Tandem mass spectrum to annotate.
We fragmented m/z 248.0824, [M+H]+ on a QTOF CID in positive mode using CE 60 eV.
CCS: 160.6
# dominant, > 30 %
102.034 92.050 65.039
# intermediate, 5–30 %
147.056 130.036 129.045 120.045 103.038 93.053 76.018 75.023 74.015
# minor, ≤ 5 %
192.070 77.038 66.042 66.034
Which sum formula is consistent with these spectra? C15H9N3O
Structure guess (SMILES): c1cc(C#N)ccc1Oc1ncnc2ccccc12
